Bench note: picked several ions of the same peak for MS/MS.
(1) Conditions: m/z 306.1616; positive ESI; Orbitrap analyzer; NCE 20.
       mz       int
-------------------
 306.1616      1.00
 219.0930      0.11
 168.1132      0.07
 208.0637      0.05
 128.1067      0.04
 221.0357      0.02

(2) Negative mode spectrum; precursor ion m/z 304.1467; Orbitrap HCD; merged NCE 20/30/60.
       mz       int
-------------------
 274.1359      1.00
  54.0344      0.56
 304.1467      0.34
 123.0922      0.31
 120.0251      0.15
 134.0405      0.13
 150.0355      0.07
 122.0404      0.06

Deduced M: 305.1543 from 306.1616 as [M+H]+; 305.1540 from 304.1467 as [M-H]-.
Formula: C16H20FN3O2
Fragments: from the [M-H]- precursor, 274.1359 C15H17FN3O-; 134.0405 C8H5FN-; 123.0922 C7H11N2-; 122.0404 C7H5FN-; 120.0251 C7H3FN-
Smiles: CC(C)c1cc(C(=O)NC(CO)c2ccc(F)cc2)n(C)n1
